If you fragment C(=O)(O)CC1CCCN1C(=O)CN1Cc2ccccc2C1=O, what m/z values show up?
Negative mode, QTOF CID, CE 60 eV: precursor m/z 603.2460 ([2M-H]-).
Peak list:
tall: 146.0615 / 257.1291 | medium: 128.0724 / 144.0452 / 189.0666 / 301.1182 | short: 166.0764 / 283.1069
Ion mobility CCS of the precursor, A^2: 234.5
